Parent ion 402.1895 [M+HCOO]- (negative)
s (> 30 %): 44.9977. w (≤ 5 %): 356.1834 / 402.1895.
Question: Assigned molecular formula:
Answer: C17H23N7O2
Question: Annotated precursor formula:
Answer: C18H24N7O4-
Question: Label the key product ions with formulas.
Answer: 356.1834 C17H22N7O2-
Question: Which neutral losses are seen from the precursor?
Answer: CH2O2 (formic acid from the adduct) to 356.1834
Question: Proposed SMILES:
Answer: Cc1n[nH]c(C)c1C1CCCN1c1ncnc2c1ncn2C(CO)CO
Question: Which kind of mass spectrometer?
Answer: Orbitrap ID-X
Question: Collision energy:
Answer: NCE 15
